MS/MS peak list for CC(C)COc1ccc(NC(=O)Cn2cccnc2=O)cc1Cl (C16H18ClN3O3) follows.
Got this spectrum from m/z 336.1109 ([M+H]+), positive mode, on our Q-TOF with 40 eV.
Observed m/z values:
# +, below 5%
69.009, 121.052, 134.060, 90.046, 142.006
# ++, 5-30%
137.035, 149.048, 148.040, 82.029, 118.042, 97.040, 156.022, 120.045
# +++, above 30% of base peak
109.040
